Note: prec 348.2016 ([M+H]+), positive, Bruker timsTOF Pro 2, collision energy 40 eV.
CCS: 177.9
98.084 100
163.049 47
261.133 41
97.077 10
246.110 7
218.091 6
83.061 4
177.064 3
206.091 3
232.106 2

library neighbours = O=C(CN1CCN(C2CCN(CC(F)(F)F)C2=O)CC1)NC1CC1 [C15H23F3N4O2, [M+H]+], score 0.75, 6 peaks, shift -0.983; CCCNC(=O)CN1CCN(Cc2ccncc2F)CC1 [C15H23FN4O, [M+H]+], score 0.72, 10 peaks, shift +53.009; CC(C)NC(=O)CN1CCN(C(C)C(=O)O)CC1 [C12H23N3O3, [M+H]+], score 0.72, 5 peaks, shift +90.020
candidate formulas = C12H25F4N5O2 (-0.3 ppm), C15H24F3N5O (+3.0 ppm), C20H29NO2S (+7.0 ppm); 24 CHNOPSFCl formulas within 10 ppm
formula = C15H24F3N5O
smiles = O=C(CN1CCN(Cc2ccn(CC(F)(F)F)n2)CC1)NCCC
